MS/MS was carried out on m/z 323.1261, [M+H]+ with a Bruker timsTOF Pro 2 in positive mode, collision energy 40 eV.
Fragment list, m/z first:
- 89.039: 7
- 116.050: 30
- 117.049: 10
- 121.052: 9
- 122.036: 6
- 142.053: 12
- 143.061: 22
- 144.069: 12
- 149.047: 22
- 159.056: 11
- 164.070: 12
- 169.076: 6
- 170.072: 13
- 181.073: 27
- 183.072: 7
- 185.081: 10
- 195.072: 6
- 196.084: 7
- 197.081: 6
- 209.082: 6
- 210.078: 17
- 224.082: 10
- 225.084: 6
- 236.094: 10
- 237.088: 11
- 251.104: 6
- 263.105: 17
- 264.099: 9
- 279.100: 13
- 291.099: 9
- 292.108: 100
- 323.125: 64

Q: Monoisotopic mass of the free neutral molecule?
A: 322.1178
Q: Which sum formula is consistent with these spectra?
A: C16H14N6O2
Q: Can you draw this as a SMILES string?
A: n1cnn2c(Oc3ccc(-n4cccn4)cc3)cc(COC)nc12
